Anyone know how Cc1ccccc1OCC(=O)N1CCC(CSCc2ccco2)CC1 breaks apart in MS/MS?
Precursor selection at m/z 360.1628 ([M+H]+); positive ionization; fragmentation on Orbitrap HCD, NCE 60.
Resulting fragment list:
HIGH (above 30% of base peak)	81.0331
MID (5-30%)	130.0682, 53.0383
LOW (below 5%)	113.0415, 96.0803, 91.0538, 85.0102, 84.0803
